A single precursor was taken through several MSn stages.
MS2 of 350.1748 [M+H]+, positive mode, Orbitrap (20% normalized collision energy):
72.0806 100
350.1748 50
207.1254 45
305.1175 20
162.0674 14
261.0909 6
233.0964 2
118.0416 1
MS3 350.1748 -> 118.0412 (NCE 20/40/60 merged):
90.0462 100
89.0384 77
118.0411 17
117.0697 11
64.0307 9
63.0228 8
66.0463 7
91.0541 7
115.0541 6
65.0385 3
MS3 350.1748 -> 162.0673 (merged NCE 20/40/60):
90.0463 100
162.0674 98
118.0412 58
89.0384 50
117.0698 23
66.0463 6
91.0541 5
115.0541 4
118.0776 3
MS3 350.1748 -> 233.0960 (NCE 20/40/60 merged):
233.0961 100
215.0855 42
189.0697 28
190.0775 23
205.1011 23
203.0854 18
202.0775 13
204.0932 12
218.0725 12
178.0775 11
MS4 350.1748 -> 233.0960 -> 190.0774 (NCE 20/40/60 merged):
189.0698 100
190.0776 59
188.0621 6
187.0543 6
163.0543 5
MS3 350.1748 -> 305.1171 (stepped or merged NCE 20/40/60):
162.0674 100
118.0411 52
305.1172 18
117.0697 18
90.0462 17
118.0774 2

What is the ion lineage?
C22H24NO3+ -(C14H18NO2)-> C8H6O+
C22H24NO3+ -(C12H14NO)-> C10H10O2+
C22H24NO3+ -(C5H11NO2)-> C17H13O+ -(C2H3O)-> C15H10+
C22H24NO3+ -(C2H7N)-> C20H17O3+
{"formula": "C22H23NO3", "smiles": "c1cccc2c(OCc3ccc(C(=O)OCCN(C)C)cc3)cccc12"}
